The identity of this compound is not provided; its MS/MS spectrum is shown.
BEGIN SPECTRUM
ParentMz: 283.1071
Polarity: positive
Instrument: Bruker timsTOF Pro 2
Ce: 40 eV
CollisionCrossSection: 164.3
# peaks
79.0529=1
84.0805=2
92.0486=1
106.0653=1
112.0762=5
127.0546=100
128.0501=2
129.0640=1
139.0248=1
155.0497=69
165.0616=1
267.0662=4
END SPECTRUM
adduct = [M+H]+
formula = C16H14N2O3
smiles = O=C1CCC(NC(=O)c2ccc3ccccc3c2)C(=O)N1
